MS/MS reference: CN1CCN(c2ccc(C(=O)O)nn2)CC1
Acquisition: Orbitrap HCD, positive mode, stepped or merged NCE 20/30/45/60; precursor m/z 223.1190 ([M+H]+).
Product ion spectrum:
major (>30%): 223.1189. moderate (5-30%): 97.0759 95.0603 56.0494 79.0290 70.0651 42.0339 58.0651.
